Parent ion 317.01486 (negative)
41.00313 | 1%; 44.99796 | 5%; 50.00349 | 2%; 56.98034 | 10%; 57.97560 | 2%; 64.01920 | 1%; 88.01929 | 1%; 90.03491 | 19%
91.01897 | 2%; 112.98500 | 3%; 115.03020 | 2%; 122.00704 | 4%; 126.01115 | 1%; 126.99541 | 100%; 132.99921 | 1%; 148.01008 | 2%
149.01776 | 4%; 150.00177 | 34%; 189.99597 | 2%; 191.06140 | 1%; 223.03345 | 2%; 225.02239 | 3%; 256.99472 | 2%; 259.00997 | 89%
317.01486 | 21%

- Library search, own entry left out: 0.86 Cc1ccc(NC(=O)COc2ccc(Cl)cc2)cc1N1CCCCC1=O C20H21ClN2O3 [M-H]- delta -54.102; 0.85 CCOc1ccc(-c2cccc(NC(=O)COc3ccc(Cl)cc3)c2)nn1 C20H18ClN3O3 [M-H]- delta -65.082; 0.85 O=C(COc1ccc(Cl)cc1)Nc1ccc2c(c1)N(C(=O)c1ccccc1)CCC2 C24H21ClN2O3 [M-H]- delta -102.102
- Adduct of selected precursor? [M-H]-
- Which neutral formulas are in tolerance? C8H10F3N2O6P (-2.3 ppm), C15H11ClN2O2S (-2.6 ppm), C15H8ClFN2O3 (+4.4 ppm), C8H2F4N8O2 (-4.9 ppm); 48 CHNOPSFCl formulas within 5 ppm
- Formula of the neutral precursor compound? C15H11ClN2O2S
- Major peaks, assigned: 149.01776 C7H5N2S-; 126.99541 C6H4ClO-
- SMILES: O=C(COc1ccc(Cl)cc1)Nc1ccc2ncsc2c1
- MS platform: Orbitrap ID-X, MSn scans merged into one pseudo-MS2
- Which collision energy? NCE 20/30/40/60 merged
